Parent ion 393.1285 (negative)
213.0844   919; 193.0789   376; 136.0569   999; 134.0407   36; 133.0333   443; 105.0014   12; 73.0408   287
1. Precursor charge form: [M+HCOO]-
2. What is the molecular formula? C15H22F2N2O3S
3. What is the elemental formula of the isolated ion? C16H23F2N2O5S-
4. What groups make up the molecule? sulfone, urea, benzene ring, aryl fluoride
5. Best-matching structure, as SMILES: CCS(=O)(=O)CC(C)N(C)C(=O)NCCc1ccc(F)cc1F
6. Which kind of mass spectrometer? Bruker timsTOF Pro 2
7. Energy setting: 20 eV
8. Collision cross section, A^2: 185.1
